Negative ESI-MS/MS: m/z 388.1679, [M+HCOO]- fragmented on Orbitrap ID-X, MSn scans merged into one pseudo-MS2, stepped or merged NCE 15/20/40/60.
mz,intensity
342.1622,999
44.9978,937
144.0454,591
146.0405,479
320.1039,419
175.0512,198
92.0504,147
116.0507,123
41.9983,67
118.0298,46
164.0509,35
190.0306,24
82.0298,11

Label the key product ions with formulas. 342.1622 C19H21FN3O2-; 146.0405 C9H5FN-; 92.0504 C6H6N-; 41.9983 CNO-. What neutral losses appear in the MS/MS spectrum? CH2O2 (formic acid from the adduct) to 342.1622. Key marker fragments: 41.9983 = cyanate. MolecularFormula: C19H22FN3O2. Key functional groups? amide, tertiary amine, benzene ring, pyridine, aryl fluoride. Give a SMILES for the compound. O=C(NCC1CCN1C1CCOCC1)c1cc(F)c2ncccc2c1.
